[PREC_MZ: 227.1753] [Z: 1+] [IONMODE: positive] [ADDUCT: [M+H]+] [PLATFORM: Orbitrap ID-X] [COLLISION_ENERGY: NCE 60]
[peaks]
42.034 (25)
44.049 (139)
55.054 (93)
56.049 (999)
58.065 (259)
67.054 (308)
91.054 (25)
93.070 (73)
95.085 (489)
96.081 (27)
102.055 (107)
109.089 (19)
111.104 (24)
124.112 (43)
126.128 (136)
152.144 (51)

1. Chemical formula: C12H22N2O2
2. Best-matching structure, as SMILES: CN1CCN(CC(=O)O)C2(CCCCC2)C1
